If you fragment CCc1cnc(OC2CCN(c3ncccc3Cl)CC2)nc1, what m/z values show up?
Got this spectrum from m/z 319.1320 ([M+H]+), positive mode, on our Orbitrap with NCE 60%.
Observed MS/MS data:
mass = 55.0539 130.0052 141.0211 167.0370 195.0685
INTENSITY = 0.08 0.05 1.00 0.10 0.02
ann = [C4H7+] - [C6H6ClN2+] [C8H8ClN2+] [C10H12ClN2+]
